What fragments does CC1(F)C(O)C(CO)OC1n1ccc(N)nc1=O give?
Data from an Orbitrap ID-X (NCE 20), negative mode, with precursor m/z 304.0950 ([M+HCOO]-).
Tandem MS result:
mz: 238.082 | rel_int: 100 / mz: 195.077 | rel_int: 8 / mz: 44.998 | rel_int: 7 / mz: 41.998 | rel_int: 4
mz: 258.089 | rel_int: 4
